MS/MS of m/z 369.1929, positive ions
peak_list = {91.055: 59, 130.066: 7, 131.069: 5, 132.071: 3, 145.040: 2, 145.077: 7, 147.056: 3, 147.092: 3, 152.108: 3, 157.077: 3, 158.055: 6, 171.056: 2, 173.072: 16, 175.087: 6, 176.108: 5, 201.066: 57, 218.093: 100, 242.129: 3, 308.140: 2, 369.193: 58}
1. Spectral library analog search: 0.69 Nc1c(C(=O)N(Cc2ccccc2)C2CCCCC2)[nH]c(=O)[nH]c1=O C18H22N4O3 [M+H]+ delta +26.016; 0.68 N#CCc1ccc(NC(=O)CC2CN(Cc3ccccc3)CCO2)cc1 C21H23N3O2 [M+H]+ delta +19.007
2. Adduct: [M+H]+
3. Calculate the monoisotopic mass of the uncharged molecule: 368.1848
4. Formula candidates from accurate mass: C11H26FN8O3P (+1.8 ppm), C20H24N4O3 (+2.1 ppm), C15H24F4N4O2 (+5.7 ppm); 59 CHNOPSFCl formulas within 10 ppm
5. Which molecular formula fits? C20H24N4O3
6. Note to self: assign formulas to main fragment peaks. 218.093 C11H12N3O2+, 201.066 C11H9N2O2+, 91.055 C7H7+
7. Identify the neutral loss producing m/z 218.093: C9H13NO
8. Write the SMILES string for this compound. NC(=O)Nc1cccc(NC(=O)CC2CN(Cc3ccccc3)CCO2)c1
9. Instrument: Bruker timsTOF Pro 2
10. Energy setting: 20/40/60 eV combined
11. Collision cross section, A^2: 181.2
